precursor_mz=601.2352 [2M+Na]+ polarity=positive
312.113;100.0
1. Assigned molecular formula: C15H16FN3O2
2. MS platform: Bruker timsTOF Pro 2
3. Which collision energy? 40 eV
4. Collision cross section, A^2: 233.2
